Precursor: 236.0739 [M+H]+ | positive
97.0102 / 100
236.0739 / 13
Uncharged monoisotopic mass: 235.0667
Which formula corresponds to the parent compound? C12H13NO2S
Which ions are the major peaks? 97.0102 C5H5S+
Predicted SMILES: Cc1cc(C(=O)O)c(C)n1Cc1cccs1
Instrument: Orbitrap ID-X
CE: 15% (normalized)
